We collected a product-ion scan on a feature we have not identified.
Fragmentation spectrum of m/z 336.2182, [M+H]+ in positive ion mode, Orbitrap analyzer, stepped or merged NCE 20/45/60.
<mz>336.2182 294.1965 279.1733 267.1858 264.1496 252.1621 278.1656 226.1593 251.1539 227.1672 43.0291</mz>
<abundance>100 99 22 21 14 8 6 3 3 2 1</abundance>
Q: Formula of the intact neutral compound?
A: C20H25N5
Q: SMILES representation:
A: CC(C)(C)c1ccnc(-c2cc(C(C)(C)C)cc(C(N)=NC#N)n2)c1
